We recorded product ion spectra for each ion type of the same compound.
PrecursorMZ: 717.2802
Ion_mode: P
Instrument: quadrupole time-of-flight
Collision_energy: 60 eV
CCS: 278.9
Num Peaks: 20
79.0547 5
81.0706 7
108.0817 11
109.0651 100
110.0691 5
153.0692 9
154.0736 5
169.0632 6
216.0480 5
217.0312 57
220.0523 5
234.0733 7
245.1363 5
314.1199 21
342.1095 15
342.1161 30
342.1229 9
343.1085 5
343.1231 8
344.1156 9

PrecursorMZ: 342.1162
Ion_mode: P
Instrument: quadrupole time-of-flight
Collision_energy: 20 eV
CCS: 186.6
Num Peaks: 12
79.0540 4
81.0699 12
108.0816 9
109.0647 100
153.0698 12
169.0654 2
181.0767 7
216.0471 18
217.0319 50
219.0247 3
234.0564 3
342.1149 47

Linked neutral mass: 358.1365 from 717.2802 as [2M+H]+; 358.1355 from 342.1162 as [M+H-NH3]+
{"formula": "C19H22N2O3S", "fragments": "from the [2M+H]+ precursor, 342.1161 C19H20NO3S+, 216.0480 C12H10NOS+, 109.0651 C7H9O+, 108.0817 C7H10N+, 81.0706 C6H9+", "smiles": "NC(=O)C1CCCCC1NS(=O)(=O)c1ccc(-c2ccccc2)cc1", "name": "2-{[1,1'-biphenyl]-4-sulfonamido}cyclohexane-1-carboxamide"}
